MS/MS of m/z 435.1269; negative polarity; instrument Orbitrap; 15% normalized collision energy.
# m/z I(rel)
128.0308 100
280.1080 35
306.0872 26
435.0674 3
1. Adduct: [M-H]-
2. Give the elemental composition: C23H18F2N4O3
3. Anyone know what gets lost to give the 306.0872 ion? C6H5F2N
4. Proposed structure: COc1ccc(-n2c(C)nc3ccc(NC(=O)Nc4cc(F)ccc4F)cc3c2=O)cc1
5. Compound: 1-(2,5-Difluorophenyl)-3-(3-(4-methoxyphenyl)-2-methyl-4-oxo-3,4-dihydroquinazolin-6-yl)urea
